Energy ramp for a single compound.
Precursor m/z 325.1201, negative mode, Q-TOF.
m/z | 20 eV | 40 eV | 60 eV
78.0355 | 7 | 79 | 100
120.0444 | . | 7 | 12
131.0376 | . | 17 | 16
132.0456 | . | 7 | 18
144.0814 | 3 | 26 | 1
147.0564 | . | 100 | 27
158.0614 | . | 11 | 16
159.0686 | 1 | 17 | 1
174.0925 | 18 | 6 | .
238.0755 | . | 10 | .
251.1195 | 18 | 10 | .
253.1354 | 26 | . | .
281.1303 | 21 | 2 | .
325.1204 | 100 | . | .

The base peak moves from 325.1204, C18H17N2O4-, at the lowest energy to 78.0355, C5H4N-, at the highest.
Anyone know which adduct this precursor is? [M-H]-. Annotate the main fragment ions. 281.1303 C17H17N2O2-; 253.1354 C16H17N2O-; 251.1195 C16H15N2O-; 238.0755 C14H10N2O2-; 174.0925 C11H12NO-; 158.0614 C10H8NO-; 147.0564 C8H7N2O-; 144.0814 C10H10N-. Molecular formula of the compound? C18H18N2O4. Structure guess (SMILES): COc1ccc2c(c1)N(C(=O)c1ccnc(C(=O)O)c1)CCCC2.
